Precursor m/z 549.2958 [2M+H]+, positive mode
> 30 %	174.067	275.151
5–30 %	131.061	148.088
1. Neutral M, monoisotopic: 274.1430
2. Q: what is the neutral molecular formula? C14H18N4O2
3. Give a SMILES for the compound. O=C(NCc1ccn2ccnc2c1)NC1CCCOC1
4. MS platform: Bruker timsTOF Pro 2
5. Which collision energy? 60 eV
6. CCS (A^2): 222.6
